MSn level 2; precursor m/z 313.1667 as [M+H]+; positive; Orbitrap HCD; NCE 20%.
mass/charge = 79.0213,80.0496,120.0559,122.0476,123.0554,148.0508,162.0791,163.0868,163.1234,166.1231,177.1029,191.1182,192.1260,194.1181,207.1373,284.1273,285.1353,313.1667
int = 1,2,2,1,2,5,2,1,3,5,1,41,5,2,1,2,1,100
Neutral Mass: 312.1586
Fragments: 192.1260 C11H16N2O+, 191.1182 C11H15N2O+, 166.1231 C10H16NO+, 148.0508 C7H6N3O+
Formula: C17H20N4O2
Groups: amide; phenol; aniline nitrogen; benzene ring; pyridine
Name: 5-(diethylammonio)-2-{(E)-[2-(pyridin-4-ylcarbonyl)hydrazinylidene]methyl}phenolate
Smiles: CCN(CC)c1ccc(C=NNC(=O)c2ccncc2)c(O)c1
